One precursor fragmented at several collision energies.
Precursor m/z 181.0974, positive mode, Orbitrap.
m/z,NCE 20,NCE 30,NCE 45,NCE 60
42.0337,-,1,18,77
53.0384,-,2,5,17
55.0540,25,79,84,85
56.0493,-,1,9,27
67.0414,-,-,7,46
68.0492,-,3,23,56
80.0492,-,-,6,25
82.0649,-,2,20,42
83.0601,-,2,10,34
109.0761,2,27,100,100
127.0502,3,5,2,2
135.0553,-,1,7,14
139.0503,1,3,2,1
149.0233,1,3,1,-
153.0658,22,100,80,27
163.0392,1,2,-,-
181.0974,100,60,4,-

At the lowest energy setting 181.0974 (C9H13N2O2+) is the base peak; at the highest, 109.0761 (C6H9N2+) is.
Q: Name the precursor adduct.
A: [M+H]+
Q: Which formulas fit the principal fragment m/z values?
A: 153.0658 C7H9N2O2+; 135.0553 C7H7N2O+; 109.0761 C6H9N2+; 83.0601 C4H7N2+; 55.0540 C4H7+; 53.0384 C4H5+
Q: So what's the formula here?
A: C9H12N2O2
Q: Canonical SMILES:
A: Cn1ncc(C2CCC2)c1C(=O)O
